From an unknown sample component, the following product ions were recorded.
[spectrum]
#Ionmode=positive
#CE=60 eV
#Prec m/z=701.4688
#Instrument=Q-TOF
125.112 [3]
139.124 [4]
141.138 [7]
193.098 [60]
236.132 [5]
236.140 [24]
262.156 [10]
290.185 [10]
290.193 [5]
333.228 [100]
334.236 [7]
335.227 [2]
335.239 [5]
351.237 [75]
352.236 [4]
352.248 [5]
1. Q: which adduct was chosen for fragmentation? [2M+H]+
2. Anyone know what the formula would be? C18H30N4O3
3. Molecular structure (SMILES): CC1Cc2c(C(=O)N3CCN(CC(C)(C)O)CC3)nn(C)c2C(C)O1
